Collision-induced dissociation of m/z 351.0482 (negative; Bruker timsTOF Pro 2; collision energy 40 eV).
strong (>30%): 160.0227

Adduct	[M-H]-
Candidate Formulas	C15H16N2O4S2 (+0.9 ppm), C11H19ClF2O6S (-1.2 ppm), C10H17ClF3N2O4P (-3.4 ppm), C12H15Cl2F5N2 (+6.3 ppm), C8H8ClF3N10O (+9.0 ppm); 139 CHNOPSFCl formulas within 10 ppm
Formula	C15H16N2O4S2
Groups	carboxylic acid; sulfonamide; benzene ring; piperidine; thiazole
Smiles	O=C(O)C1CCCCN1S(=O)(=O)c1csc(-c2ccccc2)n1
Name	1-[(2-phenyl-1,3-thiazol-4-yl)sulfonyl]piperidine-2-carboxylic acid
